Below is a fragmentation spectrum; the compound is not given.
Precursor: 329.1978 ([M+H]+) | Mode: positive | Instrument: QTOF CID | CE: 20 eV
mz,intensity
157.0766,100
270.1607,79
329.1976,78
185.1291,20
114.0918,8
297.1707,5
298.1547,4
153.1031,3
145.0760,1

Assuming [M+H]+, subtracting the adduct gives 329.1978 - 1.0073 = 328.1905 Da for the neutral.
Exam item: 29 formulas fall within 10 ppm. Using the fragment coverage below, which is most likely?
C9H26FN8O2P +1.5 ppm, 100%
C15H25FN4O3 -1.7 ppm, 54%
C18H24N4O2 +1.8 ppm, 100%
C16H29N2O3P -3.2 ppm, 54%
Candidate C18H24N4O2 preferred (+1.8 ppm, RDBE 9); candidates such as C9H26FN8O2P achieve the same coverage only with more heteroatom kinds.
How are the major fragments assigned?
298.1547 C17H20N3O2+, loss of methylamine (CH5N)
297.1707 C17H21N4O+, loss of methanol (CH4O)
270.1607 C16H20N3O+, loss of C2H5NO
185.1291 C9H17N2O2+, loss of C9H8N2
157.0766 C10H9N2+, loss of C8H16N2O2
114.0918 C6H12NO+, loss of C12H13N3O
Portions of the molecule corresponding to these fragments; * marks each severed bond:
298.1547 *C(=O)C1(COC)CCCN1Cc1nccn1-c1ccccc1
297.1707 *CC1(C(=O)NC)CCCN1Cc1nccn1-c1ccccc1
270.1607 *C1(COC)CCCN1Cc1nccn1-c1ccccc1
185.1291 *CN1CCCC1(COC)C(=O)NC
Note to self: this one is CNC(=O)C1(COC)CCCN1Cc1nccn1-c1ccccc1, C18H24N4O2.
